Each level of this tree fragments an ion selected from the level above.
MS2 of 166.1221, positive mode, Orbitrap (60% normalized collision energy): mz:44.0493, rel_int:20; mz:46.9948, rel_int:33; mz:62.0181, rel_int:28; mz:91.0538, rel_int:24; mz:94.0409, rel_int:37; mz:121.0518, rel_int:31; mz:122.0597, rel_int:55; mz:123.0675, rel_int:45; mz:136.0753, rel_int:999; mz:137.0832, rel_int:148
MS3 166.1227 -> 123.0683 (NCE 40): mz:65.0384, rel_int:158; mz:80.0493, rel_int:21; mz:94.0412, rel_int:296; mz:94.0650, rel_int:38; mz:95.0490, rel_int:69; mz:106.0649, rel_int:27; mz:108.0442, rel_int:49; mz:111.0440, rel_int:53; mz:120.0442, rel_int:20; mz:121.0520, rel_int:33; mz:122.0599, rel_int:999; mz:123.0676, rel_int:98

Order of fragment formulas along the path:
C10H16NO+ -(C3H7)-> C7H9NO+
1. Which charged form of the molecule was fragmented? [M]+
2. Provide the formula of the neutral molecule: C10H16NO+
3. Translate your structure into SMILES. c1c(O)cccc1[N+](C)(C)CC
4. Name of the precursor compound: edrophonium
